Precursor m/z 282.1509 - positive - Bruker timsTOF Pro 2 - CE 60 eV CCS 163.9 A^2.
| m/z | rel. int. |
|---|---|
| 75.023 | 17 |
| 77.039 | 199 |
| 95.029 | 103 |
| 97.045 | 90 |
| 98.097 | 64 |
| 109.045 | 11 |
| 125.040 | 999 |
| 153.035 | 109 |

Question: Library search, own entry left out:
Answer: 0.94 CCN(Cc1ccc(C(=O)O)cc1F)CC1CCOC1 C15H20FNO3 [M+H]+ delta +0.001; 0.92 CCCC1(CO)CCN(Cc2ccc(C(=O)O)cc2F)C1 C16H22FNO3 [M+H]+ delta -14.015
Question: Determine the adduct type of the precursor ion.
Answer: [M+H]+
Question: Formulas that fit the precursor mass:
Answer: C10H24ClN5S (-1.7 ppm), C15H20FNO3 (+3.2 ppm), C11H19N7S (+4.8 ppm), C9H21FN5O2P (+6.9 ppm), C10H18F3N5O (-9.7 ppm); 17 CHNOPSFCl formulas within 10 ppm
Question: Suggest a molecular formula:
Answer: C15H20FNO3
Question: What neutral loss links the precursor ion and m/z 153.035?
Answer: C7H15NO
Question: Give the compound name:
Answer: 3-fluoro-4-{[2-(hydroxymethyl)azepan-1-yl]methyl}benzoic acid
Question: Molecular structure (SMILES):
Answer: O=C(O)c1ccc(CN2CCCCCC2CO)c(F)c1
